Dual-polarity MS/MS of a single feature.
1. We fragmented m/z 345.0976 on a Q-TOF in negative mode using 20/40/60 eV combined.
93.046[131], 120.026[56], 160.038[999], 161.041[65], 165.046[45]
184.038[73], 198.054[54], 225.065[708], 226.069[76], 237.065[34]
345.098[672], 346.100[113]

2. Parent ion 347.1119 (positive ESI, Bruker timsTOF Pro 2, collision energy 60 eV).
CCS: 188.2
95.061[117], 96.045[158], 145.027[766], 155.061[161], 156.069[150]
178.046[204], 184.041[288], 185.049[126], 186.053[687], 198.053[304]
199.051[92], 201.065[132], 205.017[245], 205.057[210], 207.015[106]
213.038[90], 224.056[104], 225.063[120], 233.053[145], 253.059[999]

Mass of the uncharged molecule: 346.1049 from 345.0976 as [M-H]-, 346.1046 from 347.1119 as [M+H]+.
Which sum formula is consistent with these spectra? C17H13F3N4O
Peak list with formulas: from the [M-H]- precursor, 237.065 C12H8F3N2-; 225.065 C11H8F3N2-; 165.046 C11H5N2-; 93.046 C5H5N2-
Top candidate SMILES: Cc1c(C(=O)Nc2ccncc2)cnn1-c1cccc(C(F)(F)F)c1
